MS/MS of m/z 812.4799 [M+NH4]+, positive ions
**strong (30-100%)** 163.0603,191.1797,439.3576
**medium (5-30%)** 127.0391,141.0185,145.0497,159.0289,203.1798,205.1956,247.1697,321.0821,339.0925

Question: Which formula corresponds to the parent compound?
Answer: C42H66O14
Question: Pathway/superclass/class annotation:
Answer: Terpenoids; Triterpenoids
Question: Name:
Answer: Calenduloside G
Question: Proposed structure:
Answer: CC1(C)CCC2(C(=O)O)CCC3(C)C(=CCC4C5(C)CCC(OC6OC(C(=O)O)C(O)C(OC7OC(CO)C(O)C(O)C7O)C6O)C(C)(C)C5CCC43C)C2C1
Question: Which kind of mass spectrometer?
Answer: Orbitrap ID-X
Question: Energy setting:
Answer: NCE 20%
